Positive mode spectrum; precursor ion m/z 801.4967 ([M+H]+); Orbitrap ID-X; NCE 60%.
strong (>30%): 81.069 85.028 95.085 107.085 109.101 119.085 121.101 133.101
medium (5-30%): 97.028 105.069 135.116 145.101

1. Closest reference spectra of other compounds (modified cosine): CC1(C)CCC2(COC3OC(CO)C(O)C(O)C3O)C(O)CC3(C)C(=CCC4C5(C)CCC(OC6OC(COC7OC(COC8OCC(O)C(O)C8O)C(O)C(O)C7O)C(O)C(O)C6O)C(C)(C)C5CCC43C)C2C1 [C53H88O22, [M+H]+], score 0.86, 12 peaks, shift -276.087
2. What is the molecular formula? C42H72O14
3. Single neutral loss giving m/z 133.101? C32H60O14
4. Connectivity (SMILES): CC(CCC(OC1OC(COC2OC(CO)C(O)C(O)C2O)C(O)C(O)C1O)C(C)(C)O)C1CCC2(C)C3CC=C4C(CCC(O)C4(C)C)C3(C)C(O)CC12C
5. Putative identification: Mogroside IIA1
